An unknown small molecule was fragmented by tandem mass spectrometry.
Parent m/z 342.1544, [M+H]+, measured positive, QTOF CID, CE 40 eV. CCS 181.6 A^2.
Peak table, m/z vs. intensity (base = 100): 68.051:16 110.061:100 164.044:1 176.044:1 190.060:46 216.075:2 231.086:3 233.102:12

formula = C15H18F3N5O
smiles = Cc1noc(C)c1CN1CCN(c2nccc(C(F)(F)F)n2)CC1
